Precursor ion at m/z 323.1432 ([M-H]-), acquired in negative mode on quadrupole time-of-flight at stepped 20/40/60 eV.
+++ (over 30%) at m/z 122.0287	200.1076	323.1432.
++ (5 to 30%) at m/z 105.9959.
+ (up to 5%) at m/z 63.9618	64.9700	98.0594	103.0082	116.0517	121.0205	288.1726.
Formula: C16H24N2O3S
Smiles: c1ccc(CNC(=O)C2CCC2)c(CS(=O)(=O)NC(C)C)c1
